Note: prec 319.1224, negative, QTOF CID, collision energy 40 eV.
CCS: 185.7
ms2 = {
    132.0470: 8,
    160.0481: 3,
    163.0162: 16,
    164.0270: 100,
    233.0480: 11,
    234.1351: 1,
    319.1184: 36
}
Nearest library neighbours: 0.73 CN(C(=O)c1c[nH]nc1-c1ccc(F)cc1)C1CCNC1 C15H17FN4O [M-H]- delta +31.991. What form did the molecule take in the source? [M-H]-. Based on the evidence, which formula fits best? C17H21ClN2O2. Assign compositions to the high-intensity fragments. 233.0480 C12H10ClN2O-, 164.0270 C9H7ClN-. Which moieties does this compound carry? amide; alcohol; benzene ring; indole; piperidine; aryl chloride. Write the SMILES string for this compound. Cc1cc(Cl)cc2cc(C(=O)N3CCC(CO)CC3C)[nH]c12.
